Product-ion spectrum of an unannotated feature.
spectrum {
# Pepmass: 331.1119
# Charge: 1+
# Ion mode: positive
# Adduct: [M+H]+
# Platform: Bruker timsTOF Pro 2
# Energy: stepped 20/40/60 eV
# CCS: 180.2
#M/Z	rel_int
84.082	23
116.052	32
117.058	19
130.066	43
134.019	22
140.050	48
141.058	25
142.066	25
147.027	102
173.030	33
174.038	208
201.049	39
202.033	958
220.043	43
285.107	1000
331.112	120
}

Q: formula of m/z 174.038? C10H8NS+. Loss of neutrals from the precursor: CH2O2 (formic acid (or H2O + CO)) to 285.107. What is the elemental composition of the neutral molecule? C17H18N2O3S. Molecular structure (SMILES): Cc1ccccc1-c1nc(C(=O)NC2(C(=O)O)CCCC2)cs1.
